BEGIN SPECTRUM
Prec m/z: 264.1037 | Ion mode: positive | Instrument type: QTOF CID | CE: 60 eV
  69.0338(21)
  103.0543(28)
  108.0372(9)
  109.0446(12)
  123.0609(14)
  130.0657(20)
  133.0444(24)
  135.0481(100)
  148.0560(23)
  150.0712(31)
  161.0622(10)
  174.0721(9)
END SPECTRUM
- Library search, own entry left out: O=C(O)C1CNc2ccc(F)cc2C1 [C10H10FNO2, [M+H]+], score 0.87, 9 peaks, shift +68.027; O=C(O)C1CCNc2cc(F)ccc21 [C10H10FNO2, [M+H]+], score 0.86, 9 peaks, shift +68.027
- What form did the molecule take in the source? [M+H]+
- Based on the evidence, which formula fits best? C14H14FNO3
- Formula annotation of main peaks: 150.0712 C9H9FN+; 148.0560 C9H7FN+; 135.0481 C8H6FN+; 133.0444 C9H6F+; 103.0543 C8H7+
- Output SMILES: O=C(O)C1Cc2cc(F)ccc2N(C(=O)C2CC2)C1
